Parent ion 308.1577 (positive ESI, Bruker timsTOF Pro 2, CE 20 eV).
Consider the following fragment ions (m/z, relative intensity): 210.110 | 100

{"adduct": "[M+H]+", "formula": "C16H19F2N3O", "fragments": "210.110 C12H14F2N+", "smiles": "c1cc(C2CCN(Cc3nc(CC)no3)CC2)cc(F)c1F"}
